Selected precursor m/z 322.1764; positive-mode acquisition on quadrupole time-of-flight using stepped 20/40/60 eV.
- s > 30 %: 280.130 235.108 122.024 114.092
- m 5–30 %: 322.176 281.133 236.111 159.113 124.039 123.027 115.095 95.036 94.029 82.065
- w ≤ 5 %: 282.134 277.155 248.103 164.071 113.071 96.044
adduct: [M+H]+
formula: C16H23N3O4
smiles: COCC1(C(N)=O)CCCN1C(=O)c1ccc(OC(C)C)nc1
